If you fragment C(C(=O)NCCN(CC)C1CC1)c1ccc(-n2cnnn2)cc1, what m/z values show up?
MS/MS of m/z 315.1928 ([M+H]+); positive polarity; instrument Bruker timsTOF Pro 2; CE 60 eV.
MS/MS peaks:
ms2 = [(131.061, 1.00), (104.050, 0.14, "C7H6N+"), (77.039, 0.10, "C6H5+")]
CCS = 182.3
